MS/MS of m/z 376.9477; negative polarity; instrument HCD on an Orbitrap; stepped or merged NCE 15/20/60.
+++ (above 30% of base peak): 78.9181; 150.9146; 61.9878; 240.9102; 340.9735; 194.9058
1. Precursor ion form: [M+Cl]-
2. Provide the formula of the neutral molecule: C11H11BrN4O2S
3. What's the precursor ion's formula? C11H11BrClN4O2S-
4. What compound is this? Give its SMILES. Cc1nnc(N2CC(NC(=O)c3ccc(Br)o3)C2)s1
